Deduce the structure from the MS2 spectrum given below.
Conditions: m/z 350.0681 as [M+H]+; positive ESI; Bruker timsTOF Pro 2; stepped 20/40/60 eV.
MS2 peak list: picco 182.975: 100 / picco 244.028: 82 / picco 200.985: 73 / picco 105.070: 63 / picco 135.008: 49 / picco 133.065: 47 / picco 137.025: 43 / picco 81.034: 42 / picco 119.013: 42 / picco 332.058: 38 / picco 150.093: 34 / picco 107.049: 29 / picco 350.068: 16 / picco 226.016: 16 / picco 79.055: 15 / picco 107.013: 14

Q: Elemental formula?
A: C16H15NO6S
Q: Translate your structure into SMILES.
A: O=C(O)c1cc(S(=O)(=O)N2CCOc3ccccc3C2)ccc1O
Q: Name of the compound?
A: 2-hydroxy-5-(2,3,4,5-tetrahydro-1,4-benzoxazepine-4-sulfonyl)benzoic acid
